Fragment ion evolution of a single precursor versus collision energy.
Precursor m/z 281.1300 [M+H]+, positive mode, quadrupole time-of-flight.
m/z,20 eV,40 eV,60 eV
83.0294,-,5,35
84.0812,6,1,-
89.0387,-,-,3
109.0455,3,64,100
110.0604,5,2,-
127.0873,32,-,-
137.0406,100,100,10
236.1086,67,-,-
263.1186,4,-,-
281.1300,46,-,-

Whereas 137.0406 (C8H6FO+) is the most intense fragment under gentle conditions, 109.0455 (C7H6F+) prevails under harsh ones.
1. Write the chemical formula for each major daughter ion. 236.1086 C13H15FNO2+, 137.0406 C8H6FO+, 127.0873 C6H11N2O+, 109.0455 C7H6F+
2. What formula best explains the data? C14H17FN2O3
3. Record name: 1-(3-fluoro-5-methylbenzoyl)-3-hydroxypiperidine-3-carboxamide
4. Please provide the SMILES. Cc1cc(F)cc(C(=O)N2CCCC(O)(C(N)=O)C2)c1
